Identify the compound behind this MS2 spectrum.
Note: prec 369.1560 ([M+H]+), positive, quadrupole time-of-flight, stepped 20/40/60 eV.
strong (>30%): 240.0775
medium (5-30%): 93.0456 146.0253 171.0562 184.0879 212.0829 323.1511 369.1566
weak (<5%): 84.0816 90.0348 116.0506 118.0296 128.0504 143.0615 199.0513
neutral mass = 368.1485
precursor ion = C19H21N4O4+
fragments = 240.0775 C13H10N3O2+, 184.0879 C11H10N3+, 171.0562 C10H7N2O+, 146.0253 C8H4NO2+, 93.0456 C5H5N2+
diagnostic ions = 84.0816 = tetrahydropyridinium (piperidine type)
formula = C19H20N4O4
rdbe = 12
groups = carboxylic acid; amide; benzene ring; piperidine; pyrimidine
smiles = Cc1nccc(C(=O)Nc2cccc(C(=O)N3CCCCC3C(=O)O)c2)n1
